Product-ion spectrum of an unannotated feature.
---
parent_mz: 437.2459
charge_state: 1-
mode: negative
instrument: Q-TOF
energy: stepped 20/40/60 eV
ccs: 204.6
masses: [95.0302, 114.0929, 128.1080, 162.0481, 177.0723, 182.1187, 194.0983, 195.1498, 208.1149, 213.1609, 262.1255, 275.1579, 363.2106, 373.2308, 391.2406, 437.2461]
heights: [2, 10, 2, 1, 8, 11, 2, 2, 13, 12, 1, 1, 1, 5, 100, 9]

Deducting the [M+HCOO]- adduct from the precursor gives 437.2459 - 44.9982 = 392.2477 Da.
formula_candidates=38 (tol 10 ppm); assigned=C22H33FN2O3; error=+0.4 ppm; rdbe=7
Can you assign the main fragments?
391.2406 C22H32FN2O3-, loss of formic acid from the adduct (CH2O2)
373.2308 C22H30FN2O2-, loss of CH4O3
213.1609 C11H21N2O2-, loss of C12H13FO3
208.1149 C12H15FNO-, loss of C11H19NO4
182.1187 C10H16NO2-, loss of C13H18FNO3
177.0723 C11H10FO-, loss of C12H24N2O4
114.0929 C6H12NO-, loss of C17H22FNO4
Structure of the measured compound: N-({1-[3-(4-fluorophenyl)-3-methylbutanoyl]-3-hydroxypyrrolidin-3-yl}methyl)-4-methylpentanamide, C22H33FN2O3, CC(C)CCC(=O)NCC1(O)CCN(C(=O)CC(C)(C)c2ccc(F)cc2)C1.
